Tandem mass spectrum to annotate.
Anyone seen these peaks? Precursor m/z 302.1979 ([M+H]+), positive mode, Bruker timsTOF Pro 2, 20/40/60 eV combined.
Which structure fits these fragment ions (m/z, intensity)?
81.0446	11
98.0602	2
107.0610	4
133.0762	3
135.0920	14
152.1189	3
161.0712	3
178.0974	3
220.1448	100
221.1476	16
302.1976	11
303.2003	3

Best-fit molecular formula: C16H23N5O
Assigned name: 4-(2-methyl-1H-imidazol-1-yl)-1-[3-(1H-pyrazol-5-yl)piperidin-1-yl]butan-1-one
SMILES: c1(C2CCCN(C(=O)CCCn3ccnc3C)C2)ccn[nH]1
